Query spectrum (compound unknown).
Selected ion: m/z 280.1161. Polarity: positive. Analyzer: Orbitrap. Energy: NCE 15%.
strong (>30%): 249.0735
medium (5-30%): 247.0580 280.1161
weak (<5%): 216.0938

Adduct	[M+H]+
Formula	C18H17NS
Groups	secondary amine, benzene ring
Smiles	CNCc1ccccc1Sc1cccc2ccccc12
Name	IFN alpha-IFNAR-IN-1
